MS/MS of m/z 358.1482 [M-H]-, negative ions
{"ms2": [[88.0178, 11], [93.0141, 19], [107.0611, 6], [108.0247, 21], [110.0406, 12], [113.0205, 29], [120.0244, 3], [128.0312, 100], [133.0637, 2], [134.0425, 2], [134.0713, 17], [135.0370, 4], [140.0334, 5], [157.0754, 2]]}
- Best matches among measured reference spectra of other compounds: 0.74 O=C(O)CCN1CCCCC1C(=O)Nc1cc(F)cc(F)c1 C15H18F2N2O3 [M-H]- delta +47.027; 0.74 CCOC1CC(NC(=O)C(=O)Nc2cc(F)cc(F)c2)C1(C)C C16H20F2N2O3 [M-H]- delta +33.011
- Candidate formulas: C18H19F2N5O (-0.8 ppm), C14H28Cl2FN3O2 (+3.4 ppm), C10H26N5O7P (-4.2 ppm), C18H22FN5S (-7.0 ppm), C15H23ClFN5O2 (+8.5 ppm); 62 CHNOPSFCl formulas within 10 ppm
- So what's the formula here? C18H19F2N5O
- Best-matching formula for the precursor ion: C18H18F2N5O-
- Annotate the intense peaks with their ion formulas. 134.0713 C7H8N3-, 128.0312 C6H4F2N-, 113.0205 C6H3F2-, 108.0247 C6H3FN-, 93.0141 C6H2F-
- Report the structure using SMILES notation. Fc1ccc(F)cc1N1CCN(C(=O)Nc2cnc(C3CC3)nc2)CC1
- MS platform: Bruker timsTOF Pro 2
- Which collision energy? 60 eV
- CCS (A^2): 201.6
